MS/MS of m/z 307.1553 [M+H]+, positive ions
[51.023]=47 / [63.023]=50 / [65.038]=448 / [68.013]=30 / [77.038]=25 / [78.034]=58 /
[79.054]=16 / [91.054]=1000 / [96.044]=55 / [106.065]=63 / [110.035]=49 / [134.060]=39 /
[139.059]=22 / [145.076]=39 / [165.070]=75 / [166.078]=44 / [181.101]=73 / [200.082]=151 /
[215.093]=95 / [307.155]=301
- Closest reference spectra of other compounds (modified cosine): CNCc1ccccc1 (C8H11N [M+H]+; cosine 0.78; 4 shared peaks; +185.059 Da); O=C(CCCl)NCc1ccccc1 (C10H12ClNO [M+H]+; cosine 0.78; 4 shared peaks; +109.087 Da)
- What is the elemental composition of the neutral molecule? C18H18N4O
- Fragment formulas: 215.093 C11H11N4O+; 200.082 C11H10N3O+; 181.101 C14H13+; 106.065 C7H8N+; 91.054 C7H7+
- Loss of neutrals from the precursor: C7H8 (toluene) to 215.093
- Structure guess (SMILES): Nc1cc(=O)nc(N(Cc2ccccc2)Cc2ccccc2)[nH]1
- Instrument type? Orbitrap ID-X, MSn scans merged into one pseudo-MS2
- CE: merged NCE 20/30/40/60
